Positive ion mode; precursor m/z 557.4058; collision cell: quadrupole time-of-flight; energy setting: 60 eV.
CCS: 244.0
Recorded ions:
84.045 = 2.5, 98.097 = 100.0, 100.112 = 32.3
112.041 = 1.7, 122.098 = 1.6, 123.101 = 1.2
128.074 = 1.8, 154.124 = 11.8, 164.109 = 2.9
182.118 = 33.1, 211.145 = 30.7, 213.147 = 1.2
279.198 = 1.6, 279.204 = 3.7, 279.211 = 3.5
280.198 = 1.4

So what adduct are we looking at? [2M+H]+
So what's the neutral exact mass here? 278.1994
What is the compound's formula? C16H26N2O2
Number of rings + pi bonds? 5
Substructure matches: amide; lactam
Any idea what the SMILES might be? C=C(C)CN(CC)C(=O)C1CC(=O)N(C2CCCC2)C1
